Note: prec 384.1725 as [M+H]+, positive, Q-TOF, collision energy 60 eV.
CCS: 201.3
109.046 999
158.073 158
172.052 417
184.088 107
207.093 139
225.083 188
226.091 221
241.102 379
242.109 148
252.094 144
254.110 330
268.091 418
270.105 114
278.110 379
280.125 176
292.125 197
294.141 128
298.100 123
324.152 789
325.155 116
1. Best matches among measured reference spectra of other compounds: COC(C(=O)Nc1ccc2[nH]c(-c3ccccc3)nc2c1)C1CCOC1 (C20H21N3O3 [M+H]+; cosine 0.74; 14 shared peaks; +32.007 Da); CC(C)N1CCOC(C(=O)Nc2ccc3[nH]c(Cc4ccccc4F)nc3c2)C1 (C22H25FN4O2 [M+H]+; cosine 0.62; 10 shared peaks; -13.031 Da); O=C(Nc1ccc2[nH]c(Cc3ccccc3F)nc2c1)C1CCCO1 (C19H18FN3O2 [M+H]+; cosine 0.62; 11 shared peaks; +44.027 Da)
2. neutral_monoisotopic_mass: 383.1645
3. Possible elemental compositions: C23H26ClNO2 (0.0 ppm), C16H26ClN7S (-1.7 ppm), C21H22FN3O3 (+1.8 ppm), C16H22F5N3O2 (+5.2 ppm); 82 CHNOPSFCl formulas within 10 ppm
4. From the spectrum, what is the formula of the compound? C21H22FN3O3
5. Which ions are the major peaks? 324.152 C19H19FN3O+, 292.125 C18H15FN3+, 278.110 C17H13FN3+, 254.110 C15H13FN3+, 109.046 C7H6F+
6. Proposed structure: COC(C(=O)Nc1ccc2[nH]c(Cc3ccccc3F)nc2c1)C1CCOC1
